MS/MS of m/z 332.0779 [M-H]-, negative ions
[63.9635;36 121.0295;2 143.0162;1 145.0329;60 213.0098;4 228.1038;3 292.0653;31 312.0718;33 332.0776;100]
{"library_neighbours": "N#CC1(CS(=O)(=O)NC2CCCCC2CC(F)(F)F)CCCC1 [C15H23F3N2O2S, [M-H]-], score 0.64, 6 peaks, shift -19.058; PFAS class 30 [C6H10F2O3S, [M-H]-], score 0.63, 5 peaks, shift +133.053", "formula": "C14H17F2NO4S", "precursor_ion": "C14H16F2NO4S-", "fragments": "312.0718 C14H15FNO4S-; 145.0329 C6H9O2S-; 63.9635 O2S-", "groups": "sulfonamide, benzene ring", "smiles": "O=S(=O)(CC(F)(F)CC1CC1)NCc1ccc2c(c1)OCO2", "instrument": "Bruker timsTOF Pro 2", "collision_energy": "stepped 20/40/60 eV", "ccs": "175.1"}
